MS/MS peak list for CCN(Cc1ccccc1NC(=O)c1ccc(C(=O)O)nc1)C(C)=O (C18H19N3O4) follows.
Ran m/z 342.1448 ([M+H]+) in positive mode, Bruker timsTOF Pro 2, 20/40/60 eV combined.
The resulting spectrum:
78.0341(224) 106.0291(275) 132.0450(562) 133.0767(300) 166.0658(161) 211.0872(775) 255.0771(999) 342.1450(227)
Collision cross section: 183.5
